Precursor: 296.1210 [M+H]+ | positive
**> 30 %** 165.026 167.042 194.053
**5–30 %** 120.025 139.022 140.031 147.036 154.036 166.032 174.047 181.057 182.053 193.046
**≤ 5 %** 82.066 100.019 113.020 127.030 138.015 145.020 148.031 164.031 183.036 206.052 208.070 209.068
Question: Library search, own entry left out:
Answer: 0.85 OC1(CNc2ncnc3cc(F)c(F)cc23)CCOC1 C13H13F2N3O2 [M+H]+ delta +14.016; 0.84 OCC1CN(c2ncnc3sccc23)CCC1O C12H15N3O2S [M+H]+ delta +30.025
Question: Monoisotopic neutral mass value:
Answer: 295.1132
Question: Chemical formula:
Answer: C14H15F2N3O2
Question: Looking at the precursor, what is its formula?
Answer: C14H16F2N3O2+
Question: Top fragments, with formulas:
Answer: 208.070 C10H8F2N3+, 194.053 C9H6F2N3+, 182.053 C8H6F2N3+, 167.042 C8H5F2N2+, 165.026 C8H3F2N2+
Question: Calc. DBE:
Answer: 8
Question: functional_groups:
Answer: alcohol, benzene ring, piperidine, pyrimidine, aryl fluoride
Question: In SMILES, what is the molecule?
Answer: OCC1CN(c2ncnc3c(F)c(F)ccc23)CCC1O
Question: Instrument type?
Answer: Bruker timsTOF Pro 2
Question: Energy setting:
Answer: 60 eV
Question: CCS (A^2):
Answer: 159.5
